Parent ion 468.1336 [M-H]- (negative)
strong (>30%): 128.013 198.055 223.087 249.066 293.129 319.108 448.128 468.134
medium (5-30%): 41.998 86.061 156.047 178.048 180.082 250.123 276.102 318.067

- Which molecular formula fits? C22H20F5N3O3
- Peak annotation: 249.066 C7H10F5N2O2-, 198.055 C7H8F4NO-, 128.013 C3H2F4N-
- List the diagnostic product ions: 41.998 = cyanate
- Ontology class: Benzazepines / Dibenzazepines
- Resolved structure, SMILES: CC(C)(C(=O)NCC(F)(F)C(F)(F)F)C(=O)NC1C(=O)Nc2ccccc2-c2ccccc21
- Instrument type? Orbitrap ID-X
- Collision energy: 30% (normalized)
